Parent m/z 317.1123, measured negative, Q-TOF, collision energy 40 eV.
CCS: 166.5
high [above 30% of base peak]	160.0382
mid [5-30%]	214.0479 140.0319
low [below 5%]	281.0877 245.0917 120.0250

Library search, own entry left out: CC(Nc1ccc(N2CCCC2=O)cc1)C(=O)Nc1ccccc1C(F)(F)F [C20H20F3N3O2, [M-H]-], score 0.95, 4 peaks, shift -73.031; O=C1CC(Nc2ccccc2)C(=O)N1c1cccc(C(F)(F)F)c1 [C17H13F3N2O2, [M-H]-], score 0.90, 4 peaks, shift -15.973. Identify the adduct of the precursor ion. [M-H]-. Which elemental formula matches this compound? C14H17F3N2O3. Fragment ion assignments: 160.0382 C7H5F3N-; 140.0319 C7H4F2N-. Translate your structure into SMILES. CC(C(=O)Nc1ccccc1C(F)(F)F)N1CC(O)C(O)C1.
